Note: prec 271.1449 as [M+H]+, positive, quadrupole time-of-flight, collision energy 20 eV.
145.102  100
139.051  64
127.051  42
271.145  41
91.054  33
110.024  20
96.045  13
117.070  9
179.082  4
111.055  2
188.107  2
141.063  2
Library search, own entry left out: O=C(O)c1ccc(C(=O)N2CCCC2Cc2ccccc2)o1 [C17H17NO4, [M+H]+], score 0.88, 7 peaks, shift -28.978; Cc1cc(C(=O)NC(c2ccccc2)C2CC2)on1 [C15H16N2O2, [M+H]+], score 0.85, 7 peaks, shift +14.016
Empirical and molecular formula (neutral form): C16H18N2O2
SMILES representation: Cc1cc(C(=O)N2CCCC2Cc2ccccc2)no1
